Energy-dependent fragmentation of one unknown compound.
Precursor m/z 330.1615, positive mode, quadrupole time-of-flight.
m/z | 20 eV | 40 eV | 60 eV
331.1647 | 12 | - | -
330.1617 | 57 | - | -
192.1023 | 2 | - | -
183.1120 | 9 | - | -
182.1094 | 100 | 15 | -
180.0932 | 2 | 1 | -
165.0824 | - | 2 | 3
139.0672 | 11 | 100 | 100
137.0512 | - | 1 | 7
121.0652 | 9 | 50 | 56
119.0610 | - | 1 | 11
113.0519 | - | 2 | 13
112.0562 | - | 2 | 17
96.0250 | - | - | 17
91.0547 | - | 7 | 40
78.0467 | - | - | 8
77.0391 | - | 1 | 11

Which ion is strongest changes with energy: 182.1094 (C9H13FN3+) at the low end, 139.0672 (C7H8FN2+) at the high end.
1. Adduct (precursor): [M+H]+
2. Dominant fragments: 182.1094 C9H13FN3+, 139.0672 C7H8FN2+, 121.0652 C8H9O+, 113.0519 C5H6FN2+, 96.0250 C5H3FN+, 91.0547 C7H7+, 77.0391 C6H5+
3. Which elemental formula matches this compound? C18H20FN3O2
4. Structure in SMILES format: COc1cccc(CC(=O)N2CCN(c3ncccc3F)CC2)c1
5. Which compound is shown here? 1-[4-(3-fluoropyridin-2-yl)piperazin-1-yl]-2-(3-methoxyphenyl)ethan-1-one
